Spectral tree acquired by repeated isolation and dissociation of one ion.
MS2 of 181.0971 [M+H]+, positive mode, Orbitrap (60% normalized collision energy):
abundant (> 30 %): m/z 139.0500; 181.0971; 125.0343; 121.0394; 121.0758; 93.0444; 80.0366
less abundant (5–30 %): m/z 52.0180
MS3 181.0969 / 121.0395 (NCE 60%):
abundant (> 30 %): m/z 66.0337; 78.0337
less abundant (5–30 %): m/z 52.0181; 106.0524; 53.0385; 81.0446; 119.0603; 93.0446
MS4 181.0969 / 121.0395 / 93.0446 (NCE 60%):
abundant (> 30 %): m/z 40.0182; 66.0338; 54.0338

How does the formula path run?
C9H13N2O2+, minus C3H8O gives C6H5N2O+, minus CO gives C5H5N2+
- Which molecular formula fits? C9H12N2O2
- Structure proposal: C1Cc2nc(C(=O)O)cn2CC1C
